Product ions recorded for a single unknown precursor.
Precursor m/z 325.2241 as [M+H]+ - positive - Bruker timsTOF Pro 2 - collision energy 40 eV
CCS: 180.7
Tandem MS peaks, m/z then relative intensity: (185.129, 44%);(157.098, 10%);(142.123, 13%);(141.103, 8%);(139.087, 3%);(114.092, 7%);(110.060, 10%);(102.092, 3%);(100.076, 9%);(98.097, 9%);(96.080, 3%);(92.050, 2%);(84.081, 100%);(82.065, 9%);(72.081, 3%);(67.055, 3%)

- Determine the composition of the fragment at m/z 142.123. C8H16NO+
- Empirical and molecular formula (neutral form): C16H28N4O3
- Functional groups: alcohol; tertiary amine; urea; pyrrolidine
- Assigned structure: Cc1noc(C(C)C)c1NC(=O)N1CCC(N(C)CCO)C1C
